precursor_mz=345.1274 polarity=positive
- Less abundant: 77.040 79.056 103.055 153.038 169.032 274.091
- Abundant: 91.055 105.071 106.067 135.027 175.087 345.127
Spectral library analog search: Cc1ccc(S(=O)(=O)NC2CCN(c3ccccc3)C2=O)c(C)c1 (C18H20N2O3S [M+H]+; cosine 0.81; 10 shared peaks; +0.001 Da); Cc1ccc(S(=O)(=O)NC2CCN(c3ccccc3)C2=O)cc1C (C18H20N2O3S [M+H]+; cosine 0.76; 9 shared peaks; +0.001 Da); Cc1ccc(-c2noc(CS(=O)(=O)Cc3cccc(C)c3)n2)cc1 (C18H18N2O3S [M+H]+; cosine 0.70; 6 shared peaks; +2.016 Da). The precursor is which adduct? [M+H]+. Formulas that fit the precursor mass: C11H20N8OS2 (-0.1 ppm), C18H20N2O3S (+1.9 ppm), C17H25ClO3S (-3.4 ppm), C11H21FN2O9 (-8.7 ppm); 81 CHNOPSFCl formulas within 10 ppm. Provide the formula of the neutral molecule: C18H20N2O3S. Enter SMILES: CCc1ccccc1S(=O)(=O)NC1CCN(c2ccccc2)C1=O. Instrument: Bruker timsTOF Pro 2. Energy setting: 20/40/60 eV combined. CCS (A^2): 180.8.
